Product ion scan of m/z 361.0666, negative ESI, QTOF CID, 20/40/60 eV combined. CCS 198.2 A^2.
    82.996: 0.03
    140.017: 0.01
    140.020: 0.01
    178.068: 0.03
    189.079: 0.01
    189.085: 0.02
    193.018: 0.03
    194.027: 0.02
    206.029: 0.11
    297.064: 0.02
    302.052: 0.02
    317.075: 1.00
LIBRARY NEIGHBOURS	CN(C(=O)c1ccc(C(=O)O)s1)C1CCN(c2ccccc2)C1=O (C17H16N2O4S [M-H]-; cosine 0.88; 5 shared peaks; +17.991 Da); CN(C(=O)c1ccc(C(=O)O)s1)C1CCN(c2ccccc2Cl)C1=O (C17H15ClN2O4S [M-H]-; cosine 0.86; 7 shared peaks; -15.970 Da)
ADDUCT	[M-H]-
FORMULA	C17H15FN2O4S
FRAGMENTS	317.075 C16H14FN2O2S-, 82.996 C4H3S-
NEUTRAL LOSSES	CO2 (carbon dioxide) to 317.075
SMILES	CN(C(=O)c1ccc(C(=O)O)s1)C1CCN(c2ccccc2F)C1=O
NAME	5-{[1-(2-fluorophenyl)-2-oxopyrrolidin-3-yl](methyl)carbamoyl}thiophene-2-carboxylic acid
